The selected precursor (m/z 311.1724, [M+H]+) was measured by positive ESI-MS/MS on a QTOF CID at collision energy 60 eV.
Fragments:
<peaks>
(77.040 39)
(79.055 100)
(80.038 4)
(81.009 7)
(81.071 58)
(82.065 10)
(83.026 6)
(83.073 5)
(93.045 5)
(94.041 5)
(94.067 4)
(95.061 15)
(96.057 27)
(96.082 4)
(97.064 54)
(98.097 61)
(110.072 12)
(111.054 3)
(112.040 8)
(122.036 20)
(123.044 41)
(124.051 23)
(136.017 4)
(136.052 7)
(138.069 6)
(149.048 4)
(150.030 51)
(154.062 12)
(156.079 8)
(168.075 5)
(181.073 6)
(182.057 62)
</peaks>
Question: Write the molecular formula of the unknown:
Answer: C14H22N4O4
Question: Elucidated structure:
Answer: COCCC1(CNC(=O)Nc2cc(C(=O)OC)n(C)n2)CC1
Question: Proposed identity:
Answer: methyl 3-[({[1-(2-methoxyethyl)cyclopropyl]methyl}carbamoyl)amino]-1-methyl-1H-pyrazole-5-carboxylate
